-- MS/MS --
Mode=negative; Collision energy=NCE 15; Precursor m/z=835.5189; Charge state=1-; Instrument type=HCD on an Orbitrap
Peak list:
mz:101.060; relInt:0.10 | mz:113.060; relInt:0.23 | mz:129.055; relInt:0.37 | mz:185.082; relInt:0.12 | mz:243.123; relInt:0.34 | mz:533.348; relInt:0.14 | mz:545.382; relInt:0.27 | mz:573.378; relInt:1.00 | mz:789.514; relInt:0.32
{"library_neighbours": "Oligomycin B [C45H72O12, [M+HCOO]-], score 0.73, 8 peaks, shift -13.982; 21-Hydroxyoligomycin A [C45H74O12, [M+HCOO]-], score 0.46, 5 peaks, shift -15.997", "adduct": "[M+HCOO]-", "formula": "C45H74O11", "fragments": "789.514 C45H73O11-, 573.378 C34H53O7-, 545.382 C33H53O6-, 533.348 C31H49O7-, 129.055 C6H9O3-, 113.060 C6H9O2-, 101.060 C5H9O2-", "name": "Oligomycin A", "smiles": "CCC1C=CC=CCC(C)C(O)C(C)(O)C(=O)C(C)C(O)C(C)C(=O)C(C)C(O)C(C)C=CC(=O)OC2C(C)C(CC1)OC1(CCC(C)C(CC(C)O)O1)C2C"}
